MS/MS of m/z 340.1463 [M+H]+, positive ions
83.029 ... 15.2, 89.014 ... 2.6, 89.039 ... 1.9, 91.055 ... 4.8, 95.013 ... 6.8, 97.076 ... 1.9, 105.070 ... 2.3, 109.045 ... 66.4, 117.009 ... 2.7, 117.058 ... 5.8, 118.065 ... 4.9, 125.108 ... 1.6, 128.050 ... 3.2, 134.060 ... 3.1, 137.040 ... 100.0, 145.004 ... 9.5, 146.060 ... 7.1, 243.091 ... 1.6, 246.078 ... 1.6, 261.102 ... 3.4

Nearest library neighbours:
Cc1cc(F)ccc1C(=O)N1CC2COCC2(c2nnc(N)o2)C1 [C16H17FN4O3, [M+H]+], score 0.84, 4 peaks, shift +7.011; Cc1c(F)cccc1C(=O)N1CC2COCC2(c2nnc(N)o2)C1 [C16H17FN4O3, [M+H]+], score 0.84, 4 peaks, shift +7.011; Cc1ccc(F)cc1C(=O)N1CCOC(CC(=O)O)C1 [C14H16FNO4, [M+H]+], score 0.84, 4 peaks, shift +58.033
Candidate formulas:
C13H26ClN3O3S (+2.0 ppm), C19H18FN3O2 (+2.1 ppm), C8H20F3N5O6 (+7.2 ppm), C16H22FN3O2S (-7.8 ppm), C12H23FN3O5P (+9.1 ppm); 52 CHNOPSFCl formulas within 10 ppm
Formula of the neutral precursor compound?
C19H18FN3O2
Degrees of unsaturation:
12
Functional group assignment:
amide; benzene ring; indole; aryl fluoride
Annotated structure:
CNC(=O)Cn1ccc2ccc(NC(=O)c3cc(C)ccc3F)cc21
Which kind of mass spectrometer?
Bruker timsTOF Pro 2
CE:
60 eV
CCS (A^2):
179.7
